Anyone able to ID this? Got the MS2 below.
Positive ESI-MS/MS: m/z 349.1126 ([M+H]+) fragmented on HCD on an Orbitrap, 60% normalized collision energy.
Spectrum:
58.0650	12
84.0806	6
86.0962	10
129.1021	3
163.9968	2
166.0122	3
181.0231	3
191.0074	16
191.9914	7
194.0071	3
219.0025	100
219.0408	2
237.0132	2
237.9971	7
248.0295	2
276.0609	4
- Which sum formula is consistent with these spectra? C16H17FN4O2S
- Functional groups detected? amide, tertiary amine, benzene ring, thiazole, aryl fluoride
- Suggested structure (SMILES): n1c(N(CCCN(C)C)C(=O)c2ccno2)sc2cc(F)ccc12
